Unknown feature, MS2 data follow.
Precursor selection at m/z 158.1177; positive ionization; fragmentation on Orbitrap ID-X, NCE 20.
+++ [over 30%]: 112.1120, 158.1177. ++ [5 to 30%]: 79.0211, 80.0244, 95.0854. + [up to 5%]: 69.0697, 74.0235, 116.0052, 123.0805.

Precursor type [M+H]+; M(neutral) = 158.1177 - 1.0073 = 157.1104 Da.
The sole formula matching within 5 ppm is C8H15NO2, at +0.9 ppm with RDBE 2.
How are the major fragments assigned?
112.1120 C7H14N+, loss of formic acid (or H2O + CO) (CH2O2)
95.0854 C7H11+, loss of CH5NO2
Record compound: 5,6-Dimethylpiperidine-2-carboxylic acid [C8H15NO2] CC1CCC(C(=O)O)NC1C
